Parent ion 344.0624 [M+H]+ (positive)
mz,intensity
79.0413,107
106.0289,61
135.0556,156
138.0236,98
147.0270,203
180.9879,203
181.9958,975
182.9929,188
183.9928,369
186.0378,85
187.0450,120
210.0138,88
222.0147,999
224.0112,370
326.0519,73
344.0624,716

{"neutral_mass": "343.0546", "candidate_formulas": "C7H14F4N3O6P (-1.5 ppm), C17H14ClN3OS (+1.5 ppm), C15H16ClFNO3P (+3.2 ppm), C9H18ClF3NO5P (-3.5 ppm); 103 CHNOPSFCl formulas within 10 ppm", "formula": "C17H14ClN3OS", "groups": "amide, benzene ring, pyridine, thiazole, aryl chloride", "smiles": "Cc1sc(CNC(=O)c2ccncc2)nc1-c1ccc(Cl)cc1", "name": "N-{[4-(4-chlorophenyl)-5-methyl-1,3-thiazol-2-yl]methyl}pyridine-4-carboxamide", "instrument": "Bruker timsTOF Pro 2", "collision_energy": "20/40/60 eV combined", "ccs": "183.7"}
